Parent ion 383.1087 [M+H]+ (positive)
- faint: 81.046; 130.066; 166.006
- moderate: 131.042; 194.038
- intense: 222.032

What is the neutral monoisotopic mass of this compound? 382.1008. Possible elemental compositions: C19H21Cl2FN2O (-0.2 ppm), C16H18N2O9 (+0.5 ppm), C17H17ClF2N4O2 (+1.6 ppm), C13H18N8O2S2 (+5.3 ppm), C22H17ClF2N2 (-8.9 ppm); 164 CHNOPSFCl formulas within 10 ppm. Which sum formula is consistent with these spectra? C17H17ClF2N4O2. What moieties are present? amide; lactam; benzene ring; imidazole; aryl chloride. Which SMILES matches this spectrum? CN(Cc1nccn1C(F)F)C(=O)c1cc(N2CCCC2=O)ccc1Cl. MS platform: Bruker timsTOF Pro 2. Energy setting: 40 eV. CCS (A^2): 176.2.
